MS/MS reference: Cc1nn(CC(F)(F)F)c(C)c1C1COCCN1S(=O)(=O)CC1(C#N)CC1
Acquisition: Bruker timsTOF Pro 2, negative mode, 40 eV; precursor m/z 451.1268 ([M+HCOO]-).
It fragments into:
{"mz": [136.062, 136.064, 136.076, 159.059, 179.059, 179.063, 219.075, 219.082],
 "intensity": [6, 13, 3, 9, 6, 6, 100, 13],
 "annotation": ["", "C7H8N2O-", "C8H10NO-", "", "", "", "C9H10F3N2O-", ""]}
